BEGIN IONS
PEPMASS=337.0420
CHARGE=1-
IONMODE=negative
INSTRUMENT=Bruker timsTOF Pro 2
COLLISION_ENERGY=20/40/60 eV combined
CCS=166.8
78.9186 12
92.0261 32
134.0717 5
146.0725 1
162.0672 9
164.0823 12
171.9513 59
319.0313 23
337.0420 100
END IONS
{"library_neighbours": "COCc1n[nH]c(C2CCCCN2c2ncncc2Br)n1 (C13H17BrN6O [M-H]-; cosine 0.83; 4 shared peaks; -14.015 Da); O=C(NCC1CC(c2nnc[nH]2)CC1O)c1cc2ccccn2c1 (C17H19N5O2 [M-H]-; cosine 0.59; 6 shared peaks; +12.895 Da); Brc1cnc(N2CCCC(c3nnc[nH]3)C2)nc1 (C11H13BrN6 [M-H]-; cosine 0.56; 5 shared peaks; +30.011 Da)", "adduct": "[M-H]-", "neutral_mass": "338.0491", "formula": "C12H15BrN6O", "neutral_losses": "H2O (water) to 319.0313", "diagnostic_ions": "78.9186 = bromide", "groups": "alcohol; pyrimidine; aryl bromide", "smiles": "c1(C2CC(O)C(CNc3ncncc3Br)C2)nnc[nH]1", "name": "(1R,2R)-2-{[(5-bromopyrimidin-4-yl)amino]methyl}-4-(4H-1,2,4-triazol-3-yl)cyclopentan-1-ol"}
